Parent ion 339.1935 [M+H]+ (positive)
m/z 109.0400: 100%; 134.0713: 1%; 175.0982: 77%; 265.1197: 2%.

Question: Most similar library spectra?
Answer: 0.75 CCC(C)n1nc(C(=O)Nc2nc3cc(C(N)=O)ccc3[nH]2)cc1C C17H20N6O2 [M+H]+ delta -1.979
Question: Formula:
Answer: C18H22N6O
Question: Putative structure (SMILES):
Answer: Cc1cc(C(=O)Nc2cccc(-c3ncn(C)n3)c2)nn1C(C)(C)C
Question: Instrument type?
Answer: Bruker timsTOF Pro 2
Question: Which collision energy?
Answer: 40 eV
Question: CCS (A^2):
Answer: 196.9
